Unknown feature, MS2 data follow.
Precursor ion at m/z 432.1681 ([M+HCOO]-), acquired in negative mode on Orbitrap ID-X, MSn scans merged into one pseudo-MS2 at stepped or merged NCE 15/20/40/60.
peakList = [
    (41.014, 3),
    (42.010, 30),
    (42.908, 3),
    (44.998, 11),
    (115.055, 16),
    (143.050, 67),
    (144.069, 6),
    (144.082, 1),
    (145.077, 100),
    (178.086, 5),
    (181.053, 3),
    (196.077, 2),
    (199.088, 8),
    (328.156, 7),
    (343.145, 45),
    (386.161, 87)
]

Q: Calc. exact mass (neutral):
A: 387.1695
Q: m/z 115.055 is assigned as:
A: C9H7-
Q: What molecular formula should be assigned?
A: C22H21N5O2
Q: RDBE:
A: 15
Q: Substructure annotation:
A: amide; benzene ring
Q: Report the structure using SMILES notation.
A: Cc1ccc(-n2nnnc2CNC(=O)COc2ccc3ccccc3c2)cc1C
